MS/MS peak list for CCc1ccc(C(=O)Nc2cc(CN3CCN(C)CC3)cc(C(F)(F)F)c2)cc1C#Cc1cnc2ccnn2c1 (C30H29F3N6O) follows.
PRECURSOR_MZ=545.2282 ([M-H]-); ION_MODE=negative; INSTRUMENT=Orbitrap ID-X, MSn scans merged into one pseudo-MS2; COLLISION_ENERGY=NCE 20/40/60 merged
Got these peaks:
545.2265	100	C30H28F3N6O-
246.1029	13	C16H12N3-
200.0325	9	C9H5F3NO-
245.0952	4
41.9983	4	CNO-
446.1356	4
445.1271	3
92.0254	2
199.0246	2
